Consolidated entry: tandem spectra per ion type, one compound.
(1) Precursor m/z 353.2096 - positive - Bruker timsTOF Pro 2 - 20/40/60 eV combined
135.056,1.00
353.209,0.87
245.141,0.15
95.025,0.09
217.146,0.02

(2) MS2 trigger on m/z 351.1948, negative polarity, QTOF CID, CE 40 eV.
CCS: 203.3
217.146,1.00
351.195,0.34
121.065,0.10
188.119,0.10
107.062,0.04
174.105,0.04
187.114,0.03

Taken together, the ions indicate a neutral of 352.2023 from 353.2096 as [M+H]+; 352.2021 from 351.1948 as [M-H]-.
Question: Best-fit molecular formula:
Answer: C19H24N6O
Question: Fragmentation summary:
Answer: from the [M+H]+ precursor, 245.141 C13H17N4O+; 135.056 C7H7N2O+; 95.025 C4H3N2O+
Question: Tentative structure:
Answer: C(=O)(c1cnn(C2CC2)c1)N1CC(c2nc(C3CC3)n[nH]2)C(C2CC2)C1
